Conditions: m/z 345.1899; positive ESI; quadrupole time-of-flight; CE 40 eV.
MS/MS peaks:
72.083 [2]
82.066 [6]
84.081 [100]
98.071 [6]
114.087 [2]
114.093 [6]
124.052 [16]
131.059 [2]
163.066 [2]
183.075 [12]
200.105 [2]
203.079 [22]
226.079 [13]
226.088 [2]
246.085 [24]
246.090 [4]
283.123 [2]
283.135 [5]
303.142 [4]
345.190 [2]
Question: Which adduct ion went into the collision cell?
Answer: [M+Na]+
Question: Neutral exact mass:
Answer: 322.2005
Question: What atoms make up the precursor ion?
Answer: C16H26N4NaO3+
Question: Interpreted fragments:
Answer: 124.052 C5H6N3O+, 114.093 C6H12NO+, 98.071 C4H8N3+, 84.081 C5H10N+, 82.066 C5H8N+
Question: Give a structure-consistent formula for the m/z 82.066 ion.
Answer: C5H8N+
Question: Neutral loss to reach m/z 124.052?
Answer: C11H20NNaO2
Question: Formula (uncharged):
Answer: C16H26N4O3
Question: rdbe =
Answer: 6
Question: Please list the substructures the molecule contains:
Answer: amide, methoxy, tertiary amine, pyrrolidine
Question: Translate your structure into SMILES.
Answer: CCCc1nc(CN2CC(OC)CC2C(=O)N2CCCC2)no1
